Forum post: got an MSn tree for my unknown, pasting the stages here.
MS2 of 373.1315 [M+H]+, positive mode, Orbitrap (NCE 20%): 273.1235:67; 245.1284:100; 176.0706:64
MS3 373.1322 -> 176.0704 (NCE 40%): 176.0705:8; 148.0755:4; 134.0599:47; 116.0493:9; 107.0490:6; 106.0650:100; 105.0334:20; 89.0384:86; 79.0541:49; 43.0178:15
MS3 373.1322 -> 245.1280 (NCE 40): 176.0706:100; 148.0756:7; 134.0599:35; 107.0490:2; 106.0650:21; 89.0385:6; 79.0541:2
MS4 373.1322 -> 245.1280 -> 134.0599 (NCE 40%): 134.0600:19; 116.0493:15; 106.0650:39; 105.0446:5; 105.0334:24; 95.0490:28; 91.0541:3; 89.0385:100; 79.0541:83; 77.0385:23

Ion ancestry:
C18H21N4O3S+ -(C8H11N3OS)-> C10H10NO2+
C18H21N4O3S+ -(C4H4N2OS)-> C14H17N2O2+ -(C6H9NO)-> C8H8NO+
{"formula": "C18H20N4O3S", "smiles": "CC(=O)NCc1ccc(C(=O)N2CCCC2C(=O)Nc2nccs2)cc1"}
